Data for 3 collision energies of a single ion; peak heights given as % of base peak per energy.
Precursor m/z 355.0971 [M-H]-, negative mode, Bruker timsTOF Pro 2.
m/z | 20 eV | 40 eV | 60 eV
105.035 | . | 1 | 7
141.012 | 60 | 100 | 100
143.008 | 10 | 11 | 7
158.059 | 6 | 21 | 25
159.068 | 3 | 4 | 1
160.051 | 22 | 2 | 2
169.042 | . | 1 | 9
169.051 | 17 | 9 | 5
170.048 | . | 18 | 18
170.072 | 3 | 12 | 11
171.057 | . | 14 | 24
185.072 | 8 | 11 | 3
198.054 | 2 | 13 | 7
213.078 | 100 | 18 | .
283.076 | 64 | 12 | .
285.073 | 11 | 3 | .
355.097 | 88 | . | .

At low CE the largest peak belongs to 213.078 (C11H9N4O-); by high CE, 141.012 (C7H6ClO-) is largest.
- Top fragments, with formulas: 283.076 C15H12ClN4-; 213.078 C11H9N4O-; 169.051 C9H5N4-; 158.059 C10H8NO-; 141.012 C7H6ClO-
- Molecular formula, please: C18H17ClN4O2
- Deduced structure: Cc1ccc(Cl)c(OC(C)C(=O)Nc2ccc(-c3nnc[nH]3)cc2)c1
